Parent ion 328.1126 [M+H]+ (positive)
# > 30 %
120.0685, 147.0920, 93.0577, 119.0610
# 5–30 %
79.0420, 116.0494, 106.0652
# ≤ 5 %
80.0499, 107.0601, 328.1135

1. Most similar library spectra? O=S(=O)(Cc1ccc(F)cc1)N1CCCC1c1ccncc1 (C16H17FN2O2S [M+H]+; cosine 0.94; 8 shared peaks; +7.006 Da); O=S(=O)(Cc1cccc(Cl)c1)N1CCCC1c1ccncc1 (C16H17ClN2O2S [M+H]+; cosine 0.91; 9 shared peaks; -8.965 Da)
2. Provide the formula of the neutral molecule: C17H17N3O2S
3. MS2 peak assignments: 147.0920 C9H11N2+, 120.0685 C7H8N2+, 119.0610 C7H7N2+, 93.0577 C6H7N+, 79.0420 C5H5N+
4. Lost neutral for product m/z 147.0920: C8H7NO2S
5. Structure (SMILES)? N#Cc1cccc(CS(=O)(=O)N2CCCC2c2ccncc2)c1
6. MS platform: Bruker timsTOF Pro 2
7. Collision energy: 40 eV
8. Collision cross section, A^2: 168.6
